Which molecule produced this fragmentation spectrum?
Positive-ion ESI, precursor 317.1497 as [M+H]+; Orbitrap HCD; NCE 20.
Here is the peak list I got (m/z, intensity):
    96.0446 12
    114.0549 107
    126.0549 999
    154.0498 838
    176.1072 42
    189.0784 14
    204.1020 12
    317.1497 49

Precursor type [M+H]+; M(neutral) = 317.1497 - 1.0073 = 316.1424 Da.
There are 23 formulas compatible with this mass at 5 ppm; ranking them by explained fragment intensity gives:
C17H20N2O4 +0.4 ppm, 100%
C11H21N6O3P +3.6 ppm, 100%
C14H21FN2O5 -3.2 ppm, 99%
C12H21ClN6O2 +3.1 ppm, 57%
C10H20N8O2S -1.8 ppm, 55%
Candidate C17H20N2O4 preferred (+0.4 ppm, RDBE 9); candidates such as C11H21N6O3P achieve the same coverage only with more heteroatom kinds.
Taking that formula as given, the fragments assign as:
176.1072 C11H14NO+, loss of C6H7NO3
154.0498 C7H8NO3+, loss of C10H13NO
126.0549 C6H8NO2+, loss of C11H13NO2
114.0549 C5H8NO2+, loss of C12H13NO2
Observed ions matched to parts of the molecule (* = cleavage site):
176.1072 *CC(=O)N1CCCc2cccc(*)c21
154.0498 *C(=O)COCc1cc(C)on1
126.0549 *COCc1cc(C)on1
114.0549 *OCc1cc(C)on1
Result: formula C17H20N2O4, SMILES COc1cccc2c1N(C(=O)COCc1cc(C)on1)CCC2
